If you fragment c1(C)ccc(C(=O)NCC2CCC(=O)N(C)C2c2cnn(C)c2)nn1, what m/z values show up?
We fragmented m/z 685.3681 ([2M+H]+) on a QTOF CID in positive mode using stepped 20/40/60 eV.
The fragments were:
133.077;0.15 "C8H9N2+"
150.069;0.15
206.130;1.00 "C11H16N3O+"
Ion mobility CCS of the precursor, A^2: 260.8
